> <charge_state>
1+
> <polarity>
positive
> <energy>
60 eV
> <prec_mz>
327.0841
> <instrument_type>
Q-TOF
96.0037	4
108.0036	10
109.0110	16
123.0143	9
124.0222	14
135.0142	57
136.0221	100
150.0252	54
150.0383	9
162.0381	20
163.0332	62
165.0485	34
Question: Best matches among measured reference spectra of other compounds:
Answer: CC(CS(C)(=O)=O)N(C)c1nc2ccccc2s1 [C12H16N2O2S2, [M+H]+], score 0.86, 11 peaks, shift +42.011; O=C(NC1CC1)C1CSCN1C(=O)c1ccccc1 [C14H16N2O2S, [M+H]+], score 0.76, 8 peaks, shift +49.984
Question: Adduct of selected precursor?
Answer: [M+H]+
Question: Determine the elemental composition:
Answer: C14H18N2O3S2
Question: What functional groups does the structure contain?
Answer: amide, sulfone, benzene ring, thiazole
Question: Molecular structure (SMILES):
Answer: CCCS(=O)(=O)C(C)C(=O)N(C)c1nc2ccccc2s1
